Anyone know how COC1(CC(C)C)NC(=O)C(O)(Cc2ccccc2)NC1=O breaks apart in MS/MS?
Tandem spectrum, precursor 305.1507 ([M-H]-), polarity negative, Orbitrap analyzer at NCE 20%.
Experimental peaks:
       m/z  Abundance      label
    41.998          5       CNO-
   127.087          2  C6H11N2O-
   137.072         13   C7H9N2O-
   154.074          3 C7H10N2O2-
   155.082          5 C7H11N2O2-
   182.069         35 C8H10N2O3-
   202.123          4  C13H16NO-
   229.134          9 C14H17N2O-
   230.118        100 C14H16NO2-
   237.149         13
   255.113          7 C15H15N2O2-
   273.123         40 C15H17N2O3-
